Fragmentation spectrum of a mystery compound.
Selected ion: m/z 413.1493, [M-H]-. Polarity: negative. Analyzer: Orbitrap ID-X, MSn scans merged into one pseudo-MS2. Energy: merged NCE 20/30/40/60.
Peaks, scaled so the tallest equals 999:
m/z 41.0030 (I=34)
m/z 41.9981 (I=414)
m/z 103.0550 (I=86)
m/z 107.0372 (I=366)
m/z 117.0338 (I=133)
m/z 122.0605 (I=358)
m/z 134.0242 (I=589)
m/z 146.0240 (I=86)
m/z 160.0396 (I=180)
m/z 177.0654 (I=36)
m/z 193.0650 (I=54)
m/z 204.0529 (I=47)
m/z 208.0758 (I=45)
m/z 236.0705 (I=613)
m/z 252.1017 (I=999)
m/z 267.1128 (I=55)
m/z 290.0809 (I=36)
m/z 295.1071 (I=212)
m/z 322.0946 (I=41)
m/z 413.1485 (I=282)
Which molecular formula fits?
C25H22N2O4
Structure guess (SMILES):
COc1cccc(NC(=O)C(Cc2ccccc2)NC(=O)c2cc3ccccc3o2)c1
Known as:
EiM08-08779
